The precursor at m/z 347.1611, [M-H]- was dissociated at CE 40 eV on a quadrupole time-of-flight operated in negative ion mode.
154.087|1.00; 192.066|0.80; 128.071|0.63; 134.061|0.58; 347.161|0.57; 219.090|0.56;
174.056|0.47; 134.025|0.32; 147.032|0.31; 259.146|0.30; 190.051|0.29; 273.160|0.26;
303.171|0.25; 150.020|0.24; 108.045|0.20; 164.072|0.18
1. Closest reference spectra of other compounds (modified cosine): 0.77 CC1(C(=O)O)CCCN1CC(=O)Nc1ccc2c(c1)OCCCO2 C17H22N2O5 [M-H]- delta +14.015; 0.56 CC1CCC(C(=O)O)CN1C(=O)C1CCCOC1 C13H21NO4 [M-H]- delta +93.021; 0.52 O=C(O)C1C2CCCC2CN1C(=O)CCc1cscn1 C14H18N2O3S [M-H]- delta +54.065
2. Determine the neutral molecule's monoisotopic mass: 348.1685
3. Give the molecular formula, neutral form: C18H24N2O5
4. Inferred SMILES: O1CCCOc2cc(NC(=O)C(C)N3CCC(C(=O)O)CC3)ccc21
5. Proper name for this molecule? 1-{1-[(3,4-dihydro-2H-1,5-benzodioxepin-7-yl)carbamoyl]ethyl}piperidine-4-carboxylic acid
